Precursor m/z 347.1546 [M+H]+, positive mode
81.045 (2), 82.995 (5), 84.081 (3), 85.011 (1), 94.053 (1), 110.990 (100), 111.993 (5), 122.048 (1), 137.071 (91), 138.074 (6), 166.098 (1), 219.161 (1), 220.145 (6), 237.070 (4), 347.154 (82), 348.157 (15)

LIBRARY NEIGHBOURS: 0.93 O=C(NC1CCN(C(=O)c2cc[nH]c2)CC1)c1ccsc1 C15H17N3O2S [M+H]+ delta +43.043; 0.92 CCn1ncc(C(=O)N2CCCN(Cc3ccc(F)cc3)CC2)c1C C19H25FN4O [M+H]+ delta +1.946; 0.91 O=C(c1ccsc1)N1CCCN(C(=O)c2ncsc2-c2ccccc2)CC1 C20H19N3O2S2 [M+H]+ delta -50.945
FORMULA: C17H22N4O2S
DIAGNOSTIC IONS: 84.081 = tetrahydropyridinium (piperidine type)
SMILES: CCc1cc(C(=O)N2CCC(NC(=O)c3ccsc3)CC2)n(C)n1
INSTRUMENT: Bruker timsTOF Pro 2
COLLISION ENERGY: 20/40/60 eV combined
CCS: 188.8
